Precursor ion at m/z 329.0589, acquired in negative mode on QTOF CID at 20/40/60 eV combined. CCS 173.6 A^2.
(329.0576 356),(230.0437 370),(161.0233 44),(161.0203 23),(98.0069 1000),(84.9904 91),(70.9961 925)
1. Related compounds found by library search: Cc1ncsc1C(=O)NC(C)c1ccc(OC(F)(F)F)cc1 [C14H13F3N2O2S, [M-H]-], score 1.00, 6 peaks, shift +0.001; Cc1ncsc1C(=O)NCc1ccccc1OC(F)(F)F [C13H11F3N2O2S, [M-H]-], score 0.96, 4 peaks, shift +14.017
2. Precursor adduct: [M-H-H2O]-
3. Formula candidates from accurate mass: C16H16N2O5S (-3.6 ppm), C9H16ClF3N6OS (+5.9 ppm), C11H22ClO8P (+7.6 ppm); 114 CHNOPSFCl formulas within 10 ppm
4. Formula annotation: C16H16N2O5S
5. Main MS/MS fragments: 161.0233 C9H5O3-; 98.0069 C4H4NS-
6. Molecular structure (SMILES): COCc1nc(C(=O)NC(C(=O)O)c2ccc3c(c2)CCO3)cs1
